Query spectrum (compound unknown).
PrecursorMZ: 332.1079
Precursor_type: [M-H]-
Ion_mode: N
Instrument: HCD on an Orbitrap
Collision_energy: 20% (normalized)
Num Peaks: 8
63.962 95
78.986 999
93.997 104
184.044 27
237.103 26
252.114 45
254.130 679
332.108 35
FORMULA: C16H19N3O3S
SMILES: Cc1ccc(N(CC(=O)NCc2ccncc2)S(C)(=O)=O)cc1
